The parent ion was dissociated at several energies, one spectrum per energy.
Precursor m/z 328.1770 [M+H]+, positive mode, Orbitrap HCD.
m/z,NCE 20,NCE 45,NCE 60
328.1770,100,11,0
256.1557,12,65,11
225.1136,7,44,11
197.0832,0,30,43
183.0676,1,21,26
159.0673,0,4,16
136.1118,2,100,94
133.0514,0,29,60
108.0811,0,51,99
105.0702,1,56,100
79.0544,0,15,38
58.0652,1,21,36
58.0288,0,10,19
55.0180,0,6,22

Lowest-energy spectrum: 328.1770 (C17H22N5O2+) on top. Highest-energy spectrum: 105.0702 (C8H9+) on top.
Dominant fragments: 256.1557 C14H18N5+, 225.1136 C13H13N4+, 197.0832 C11H9N4+, 183.0676 C10H7N4+, 159.0673 C8H7N4+, 136.1118 C9H14N+, 133.0514 C6H5N4+, 108.0811 C7H10N+. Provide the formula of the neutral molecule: C17H21N5O2. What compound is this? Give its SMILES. CC1OC2(CC3CCC(C2)N3c2nccnc2C#N)CN(C)C1=O. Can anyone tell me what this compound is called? 3-{4',6'-dimethyl-5'-oxo-8-azaspiro[bicyclo[3.2.1]octane-3,2'-morpholin]-8-yl}pyrazine-2-carbonitrile.
